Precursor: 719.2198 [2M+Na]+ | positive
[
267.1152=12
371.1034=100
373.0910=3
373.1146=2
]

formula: C17H20N2O4S
instrument: Bruker timsTOF Pro 2
collision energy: 60 eV
ccs: 254.8
